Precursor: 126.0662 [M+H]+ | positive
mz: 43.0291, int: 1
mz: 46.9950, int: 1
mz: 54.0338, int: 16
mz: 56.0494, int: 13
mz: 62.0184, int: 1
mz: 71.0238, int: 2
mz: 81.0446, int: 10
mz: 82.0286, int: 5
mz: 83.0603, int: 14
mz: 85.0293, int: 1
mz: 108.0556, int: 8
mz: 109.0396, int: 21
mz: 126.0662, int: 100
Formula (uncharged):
C5H7N3O
Class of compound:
Pyrimidines and pyrimidine derivatives
Annotation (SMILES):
Cc1cnc(=O)[nH]c1N
Name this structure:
5-Methylcytosine
Which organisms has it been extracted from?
Luffa aegyptiaca, Luffa acutangula, Coccinia grandis, Caenorhabditis elegans and 1 more
Which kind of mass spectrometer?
Orbitrap ID-X
CE:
NCE 20/45/60 merged
